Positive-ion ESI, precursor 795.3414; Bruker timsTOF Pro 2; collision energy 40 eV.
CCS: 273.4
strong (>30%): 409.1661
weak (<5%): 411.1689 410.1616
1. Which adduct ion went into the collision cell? [2M+Na]+
2. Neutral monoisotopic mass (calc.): 386.1754
3. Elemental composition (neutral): C20H23FN4O3
